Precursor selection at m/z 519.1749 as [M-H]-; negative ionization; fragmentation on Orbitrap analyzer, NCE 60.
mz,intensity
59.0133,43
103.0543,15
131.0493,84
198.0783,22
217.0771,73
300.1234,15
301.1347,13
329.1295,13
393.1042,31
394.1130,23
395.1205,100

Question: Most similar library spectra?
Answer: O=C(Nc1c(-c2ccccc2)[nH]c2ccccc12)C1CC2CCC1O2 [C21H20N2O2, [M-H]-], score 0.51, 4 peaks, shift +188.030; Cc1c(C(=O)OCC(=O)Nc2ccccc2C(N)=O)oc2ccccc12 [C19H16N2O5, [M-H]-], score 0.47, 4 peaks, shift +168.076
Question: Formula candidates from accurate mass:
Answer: C26H27F3N2O6 (+0.1 ppm), C23H31ClF6O4 (+1.3 ppm), C35H24F4 (+1.5 ppm), C18H30F5N6O2PS (+2.5 ppm), C23H27F2N6O4P (+4.3 ppm); 218 CHNOPSFCl formulas within 5 ppm
Question: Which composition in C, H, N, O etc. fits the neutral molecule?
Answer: C26H27F3N2O6
Question: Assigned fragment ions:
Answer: 59.0133 C2H3O2-
Question: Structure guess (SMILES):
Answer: C(=O)(Nc1cc2cc(C(C)(C)CO)n(CC(O)CO)c2cc1F)C1(c2ccc3c(c2)OC(F)(F)O3)CC1
Question: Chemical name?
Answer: Tezacaftor
